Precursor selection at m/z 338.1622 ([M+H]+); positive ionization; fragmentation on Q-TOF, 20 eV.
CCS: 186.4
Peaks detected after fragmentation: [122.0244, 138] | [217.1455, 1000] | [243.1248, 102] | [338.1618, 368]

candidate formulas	C15H20FN5O3 (-0.3 ppm), C18H19N5O2 (+3.1 ppm), C15H23ClF3N3 (+4.9 ppm); 35 CHNOPSFCl formulas within 10 ppm
formula	C18H19N5O2
smiles	CC(C)(C)c1cc(NC(=O)c2ccc(O)nc2)n(-c2ccccn2)n1
